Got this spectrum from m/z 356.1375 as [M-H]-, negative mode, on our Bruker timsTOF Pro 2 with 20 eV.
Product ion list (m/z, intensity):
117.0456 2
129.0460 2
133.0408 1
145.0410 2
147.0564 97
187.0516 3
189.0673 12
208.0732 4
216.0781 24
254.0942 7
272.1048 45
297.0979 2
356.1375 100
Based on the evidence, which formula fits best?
C17H19N5O4
Structural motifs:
amide, lactam, alcohol, tertiary amine, benzene ring, pyrrolidine
Putative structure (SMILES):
Cc1noc(C2CC(O)CN2CC(=O)N2CC(=O)Nc3ccccc32)n1
